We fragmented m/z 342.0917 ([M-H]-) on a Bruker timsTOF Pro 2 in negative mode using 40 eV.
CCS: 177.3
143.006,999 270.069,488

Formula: C16H19ClFNO4
Fragments: 270.069 C16H13ClNO-; 143.006 C7H5ClF-
Smiles: Cc1cc(C(=O)N(CCC(=O)O)C2CCOCC2)c(Cl)cc1F
